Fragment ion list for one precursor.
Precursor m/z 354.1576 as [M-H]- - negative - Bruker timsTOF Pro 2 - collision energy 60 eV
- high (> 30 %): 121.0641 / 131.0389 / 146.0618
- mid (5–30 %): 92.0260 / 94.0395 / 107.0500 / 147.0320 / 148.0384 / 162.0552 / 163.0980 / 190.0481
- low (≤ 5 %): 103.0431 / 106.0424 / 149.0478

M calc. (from [M-H]-): 354.1576 + 1.0073 = 355.1649 Da
Searched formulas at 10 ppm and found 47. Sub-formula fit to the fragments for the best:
C18H21N5O3 +1.2 ppm, 100%
C15H22FN5O4 -2.0 ppm, 100%
C13H22ClN9O +3.6 ppm, 100%
C12H22N9O2P +4.1 ppm, 100%
Tie-break: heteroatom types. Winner C18H21N5O3 (+1.2 ppm, RDBE 11); runner-up C15H22FN5O4 needs more element kinds.
Consistent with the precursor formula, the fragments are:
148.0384 C8H6NO2-, loss of C10H14N4O
147.0320 C6H3N4O-, loss of C12H17NO2
146.0618 C9H8NO-, loss of C9H12N4O2
107.0500 C7H7O-, loss of C11H13N5O2
92.0260 C4H2N3-, loss of C14H18N2O3
For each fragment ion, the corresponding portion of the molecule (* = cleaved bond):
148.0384 *NC(=O)c1cccc(OC)c1
147.0320 *C(=O)N1CCn2c(*)nnc2C1
107.0500 *c1cccc(OC)c1
Correct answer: COc1cccc(C(=O)NCC(=O)N2CCn3c(nnc3C3CC3)C2)c1 with formula C18H21N5O3
